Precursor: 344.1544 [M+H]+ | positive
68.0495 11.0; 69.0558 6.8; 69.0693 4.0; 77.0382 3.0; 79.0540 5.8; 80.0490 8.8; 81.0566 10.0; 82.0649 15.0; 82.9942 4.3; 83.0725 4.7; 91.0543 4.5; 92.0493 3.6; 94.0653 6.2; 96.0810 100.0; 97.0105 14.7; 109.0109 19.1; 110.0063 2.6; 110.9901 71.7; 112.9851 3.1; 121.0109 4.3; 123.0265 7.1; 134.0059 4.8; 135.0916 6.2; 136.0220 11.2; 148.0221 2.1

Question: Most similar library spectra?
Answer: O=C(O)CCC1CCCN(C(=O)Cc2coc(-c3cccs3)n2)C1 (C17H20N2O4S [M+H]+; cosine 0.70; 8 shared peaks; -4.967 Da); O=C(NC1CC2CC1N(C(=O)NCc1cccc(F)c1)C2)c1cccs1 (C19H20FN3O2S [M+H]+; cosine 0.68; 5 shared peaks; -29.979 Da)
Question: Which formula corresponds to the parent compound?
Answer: C17H21N5OS
Question: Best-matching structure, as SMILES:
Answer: c1(-c2cccs2)cc(CN2CCCC2Cn2nc(C)nc2C)no1
Question: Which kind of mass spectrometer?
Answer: Bruker timsTOF Pro 2
Question: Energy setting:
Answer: 60 eV
Question: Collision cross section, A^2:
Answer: 183.0
